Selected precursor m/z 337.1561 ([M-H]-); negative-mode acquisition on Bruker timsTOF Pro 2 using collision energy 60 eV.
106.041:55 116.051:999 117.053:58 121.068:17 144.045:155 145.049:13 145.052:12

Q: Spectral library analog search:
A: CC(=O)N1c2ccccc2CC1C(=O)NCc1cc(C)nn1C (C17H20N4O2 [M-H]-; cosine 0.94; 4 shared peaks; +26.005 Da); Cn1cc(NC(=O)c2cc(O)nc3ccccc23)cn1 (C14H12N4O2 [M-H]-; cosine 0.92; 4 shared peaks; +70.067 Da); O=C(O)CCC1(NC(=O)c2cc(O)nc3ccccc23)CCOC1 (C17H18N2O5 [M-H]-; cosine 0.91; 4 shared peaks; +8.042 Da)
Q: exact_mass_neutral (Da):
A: 338.1630
Q: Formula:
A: C20H22N2O3
Q: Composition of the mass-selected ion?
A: C20H21N2O3-
Q: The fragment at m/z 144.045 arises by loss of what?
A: C11H15NO2
Q: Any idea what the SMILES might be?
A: COc1cc(C)cc(CNC(=O)C2Cc3ccccc3N2C(C)=O)c1
